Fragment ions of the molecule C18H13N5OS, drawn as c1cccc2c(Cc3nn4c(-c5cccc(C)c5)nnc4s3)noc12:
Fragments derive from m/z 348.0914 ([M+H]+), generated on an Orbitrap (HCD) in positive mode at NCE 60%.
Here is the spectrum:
BIG PEAKS: 118.0653, 135.0266, 203.0520
MID-SIZE PEAKS: 104.0496 [C7H6N+], 132.0447 [C8H6NO+], 142.0656, 175.0458, 230.0633
